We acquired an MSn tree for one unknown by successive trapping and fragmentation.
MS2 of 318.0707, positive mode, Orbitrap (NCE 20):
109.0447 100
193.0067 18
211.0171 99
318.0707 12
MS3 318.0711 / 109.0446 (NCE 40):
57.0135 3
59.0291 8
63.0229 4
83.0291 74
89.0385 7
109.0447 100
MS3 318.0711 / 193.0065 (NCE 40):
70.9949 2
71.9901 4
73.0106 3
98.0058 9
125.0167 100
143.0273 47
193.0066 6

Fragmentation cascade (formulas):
C15H13FN3O2S+, minus C8H7N3O2S gives C7H6F+
C15H13FN3O2S+, minus C7H8FN gives C8H5N2O2S+
adduct	[M+H]+
formula	C15H12FN3O2S
smiles	Cc1cn2c(=O)c(C(=O)NCc3ccc(F)cc3)cnc2s1
